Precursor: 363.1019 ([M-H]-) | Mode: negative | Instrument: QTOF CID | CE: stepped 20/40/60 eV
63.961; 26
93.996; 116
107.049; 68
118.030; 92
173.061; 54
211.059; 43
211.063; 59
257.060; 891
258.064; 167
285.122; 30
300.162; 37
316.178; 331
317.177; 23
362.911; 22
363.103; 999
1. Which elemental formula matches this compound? C17H20N2O5S
2. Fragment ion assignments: 257.060 C10H13N2O4S-; 173.061 C11H9O2-; 118.030 C7H4NO-; 107.049 C7H7O-; 93.996 CH4NO2S-
3. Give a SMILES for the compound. CNS(=O)(=O)c1cc(C(=O)N(Cc2ccccc2OC)C2CC2)co1
4. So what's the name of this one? N-cyclopropyl-N-[(2-methoxyphenyl)methyl]-5-(methylsulfamoyl)furan-3-carboxamide
